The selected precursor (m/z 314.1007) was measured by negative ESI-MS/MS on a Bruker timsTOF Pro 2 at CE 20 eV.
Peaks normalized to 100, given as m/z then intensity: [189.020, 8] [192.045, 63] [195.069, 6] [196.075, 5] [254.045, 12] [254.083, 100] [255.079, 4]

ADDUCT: [M-H]-
FORMULA: C15H16F3NO3
SMILES: C(=O)(NC(C(=O)OC)c1ccccc1C(F)(F)F)C1CCC1
NAME: methyl 2-(cyclobutylformamido)-2-[2-(trifluoromethyl)phenyl]acetate
